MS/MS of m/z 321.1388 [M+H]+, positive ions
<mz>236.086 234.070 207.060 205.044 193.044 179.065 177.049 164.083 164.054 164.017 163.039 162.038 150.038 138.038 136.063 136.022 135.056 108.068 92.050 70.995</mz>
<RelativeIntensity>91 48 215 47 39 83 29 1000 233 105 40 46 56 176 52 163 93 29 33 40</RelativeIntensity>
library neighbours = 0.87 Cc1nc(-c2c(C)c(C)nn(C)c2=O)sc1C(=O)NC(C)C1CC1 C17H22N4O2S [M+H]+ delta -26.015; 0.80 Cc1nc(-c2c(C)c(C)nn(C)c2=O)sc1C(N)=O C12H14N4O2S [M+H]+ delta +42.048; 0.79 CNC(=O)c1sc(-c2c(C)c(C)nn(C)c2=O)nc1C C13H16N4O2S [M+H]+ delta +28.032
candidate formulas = C15H17F5N2 (+1.0 ppm), C15H26ClO3P (+2.2 ppm), C15H20N4O2S (+2.6 ppm), C18H22FO2P (-8.2 ppm); 48 CHNOPSFCl formulas within 10 ppm
formula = C15H20N4O2S
smiles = Cc1nc(-c2c(C)c(C)nn(C)c2=O)sc1C(=O)NC(C)C
name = 4-methyl-N-(propan-2-yl)-2-(2,5,6-trimethyl-3-oxo-2,3-dihydropyridazin-4-yl)-1,3-thiazole-5-carboxamide
instrument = Bruker timsTOF Pro 2
collision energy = 60 eV
ccs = 177.2
